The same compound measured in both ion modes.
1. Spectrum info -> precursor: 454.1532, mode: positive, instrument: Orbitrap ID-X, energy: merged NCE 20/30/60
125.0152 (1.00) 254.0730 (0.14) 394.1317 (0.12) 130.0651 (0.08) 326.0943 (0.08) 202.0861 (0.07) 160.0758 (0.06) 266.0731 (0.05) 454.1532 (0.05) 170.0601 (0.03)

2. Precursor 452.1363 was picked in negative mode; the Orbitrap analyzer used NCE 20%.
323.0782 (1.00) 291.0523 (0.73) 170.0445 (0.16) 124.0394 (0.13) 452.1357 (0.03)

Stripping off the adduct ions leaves 453.1459 from 454.1532 as [M+H]+, 453.1436 from 452.1363 as [M-H]-.
- Molecular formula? C24H24ClN3O4
- Assign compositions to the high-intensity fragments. from the [M+H]+ precursor, 394.1317 C22H21ClN3O2+, 202.0861 C12H12NO2+, 160.0758 C10H10NO+, 130.0651 C9H8N+, 125.0152 C7H6Cl+
- SMILES: COC(=O)C(Cc1c[nH]c2ccccc12)NC(=O)C1CC(=O)N(Cc2ccc(Cl)cc2)C1
